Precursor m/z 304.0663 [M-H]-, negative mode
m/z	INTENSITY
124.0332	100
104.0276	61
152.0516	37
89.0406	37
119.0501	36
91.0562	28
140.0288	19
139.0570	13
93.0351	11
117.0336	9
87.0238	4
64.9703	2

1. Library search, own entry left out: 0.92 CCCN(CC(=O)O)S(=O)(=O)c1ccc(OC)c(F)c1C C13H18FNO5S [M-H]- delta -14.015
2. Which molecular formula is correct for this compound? C12H16FNO5S
3. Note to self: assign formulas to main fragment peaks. 139.0570 C8H8FO-, 124.0332 C7H5FO-, 119.0501 C8H7O-, 117.0336 C8H5O-, 87.0238 C7H3-
4. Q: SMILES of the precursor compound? COc1ccc(S(=O)(=O)N(C)C(C)C(=O)O)c(C)c1F
5. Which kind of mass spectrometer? Bruker timsTOF Pro 2
6. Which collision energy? 60 eV
7. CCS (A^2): 167.0
